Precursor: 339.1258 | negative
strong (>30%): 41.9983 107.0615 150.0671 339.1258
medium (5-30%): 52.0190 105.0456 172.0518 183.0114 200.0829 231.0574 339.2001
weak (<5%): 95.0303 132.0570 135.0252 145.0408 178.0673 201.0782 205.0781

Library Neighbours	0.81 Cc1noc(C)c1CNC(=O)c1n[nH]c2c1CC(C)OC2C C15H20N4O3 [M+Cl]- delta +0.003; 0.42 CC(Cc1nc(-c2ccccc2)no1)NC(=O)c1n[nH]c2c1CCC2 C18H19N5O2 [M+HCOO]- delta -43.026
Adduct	[M-H]-
Candidate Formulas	C18H17FN4O2 (-1.4 ppm), C9H19F2N8O2P (-1.7 ppm), C19H21N2O2P (-2.9 ppm), C11H22F2N6S2 (+4.5 ppm); 31 CHNOPSFCl formulas within 5 ppm
Formula	C18H17FN4O2
Fragments	231.0574 C12H8FN2O2-, 150.0671 C7H8N3O-, 107.0615 C6H7N2-, 52.0190 C3H2N-, 41.9983 CNO-
Groups	amide, benzene ring, pyrazole, aryl fluoride
Smiles	c1(CCNC(=O)c2n[nH]c3c2CCC3)coc(-c2ccc(F)cc2)n1
Instrument	Orbitrap ID-X, MSn scans merged into one pseudo-MS2
Collision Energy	NCE 20/30/40/60 merged
